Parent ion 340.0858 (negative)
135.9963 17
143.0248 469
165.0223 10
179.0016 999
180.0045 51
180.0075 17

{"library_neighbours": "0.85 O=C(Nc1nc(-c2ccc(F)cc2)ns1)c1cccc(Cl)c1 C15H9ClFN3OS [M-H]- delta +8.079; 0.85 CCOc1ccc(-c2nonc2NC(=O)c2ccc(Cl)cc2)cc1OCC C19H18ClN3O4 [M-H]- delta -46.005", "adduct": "[M-H]-", "formula": "C18H16ClN3O2", "fragments": "179.0016 C8H4ClN2O-; 143.0248 C8H3N2O-", "smiles": "Cc1ccc(C)c(NC(=O)Cn2cnc3cc(Cl)ccc3c2=O)c1", "instrument": "Bruker timsTOF Pro 2", "collision_energy": "60 eV", "ccs": "184.4"}
